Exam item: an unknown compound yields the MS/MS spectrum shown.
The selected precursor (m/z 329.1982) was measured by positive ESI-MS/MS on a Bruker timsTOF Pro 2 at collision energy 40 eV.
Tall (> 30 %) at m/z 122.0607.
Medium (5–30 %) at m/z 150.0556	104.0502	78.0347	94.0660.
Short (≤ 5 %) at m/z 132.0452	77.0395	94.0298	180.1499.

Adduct [M+H]+ -> M = 329.1982 - 1.0073 = 328.1909 Da
Of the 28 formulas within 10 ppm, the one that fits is C18H24N4O2 (+3.0 ppm, RDBE 9).
The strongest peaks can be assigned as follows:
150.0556 C8H8NO2+, loss of C10H17N3
132.0452 C8H6NO+, loss of C10H19N3O
122.0607 C7H8NO+, loss of C11H17N3O
104.0502 C7H6N+, loss of C11H19N3O2
94.0660 C6H8N+, loss of C12H17N3O2
78.0347 C5H4N+, loss of C13H21N3O2
Substructures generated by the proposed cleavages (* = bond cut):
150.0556 *C(=O)c1ncccc1OCC
122.0607 *c1ncccc1OCC
78.0347 *c1cccnc1*
ID: C1CN(C(=O)c2ncccc2OCC)CCC1c1cnn(CC)c1  FORMULA: C18H24N4O2
